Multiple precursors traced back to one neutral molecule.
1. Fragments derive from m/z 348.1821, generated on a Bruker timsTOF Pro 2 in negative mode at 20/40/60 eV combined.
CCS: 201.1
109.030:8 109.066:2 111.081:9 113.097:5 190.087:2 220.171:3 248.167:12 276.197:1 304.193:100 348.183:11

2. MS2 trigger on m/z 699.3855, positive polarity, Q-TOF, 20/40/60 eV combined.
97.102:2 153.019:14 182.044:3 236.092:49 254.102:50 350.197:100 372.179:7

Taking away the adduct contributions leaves 349.1894 from 348.1821 as [M-H]-; 349.1891 from 699.3855 as [2M+H]+.
- Which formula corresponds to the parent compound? C19H27NO5
- Assigned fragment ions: from the [M-H]- precursor, 304.193 C18H26NO3-; 248.167 C15H22NO2-; 113.097 C7H13O-; 111.081 C7H11O-; 109.030 C6H5O2-
- Inferred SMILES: Cc1cc(C(=O)N2CCC(OC3CCC(C)CC3)CC2)oc1C(=O)O
